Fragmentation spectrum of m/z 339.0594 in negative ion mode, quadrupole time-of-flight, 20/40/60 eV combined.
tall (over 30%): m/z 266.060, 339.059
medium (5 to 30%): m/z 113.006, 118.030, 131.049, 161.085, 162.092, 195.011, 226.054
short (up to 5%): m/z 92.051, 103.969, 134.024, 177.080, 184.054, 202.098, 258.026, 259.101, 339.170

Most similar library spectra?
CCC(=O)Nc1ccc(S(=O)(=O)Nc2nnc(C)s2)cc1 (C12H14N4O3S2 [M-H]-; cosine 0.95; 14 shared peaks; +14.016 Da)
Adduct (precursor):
[M-H]-
Which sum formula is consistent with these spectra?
C13H16N4O3S2
In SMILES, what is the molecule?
Cc1nnc(NS(=O)(=O)c2ccc(NC(=O)C(C)C)cc2)s1
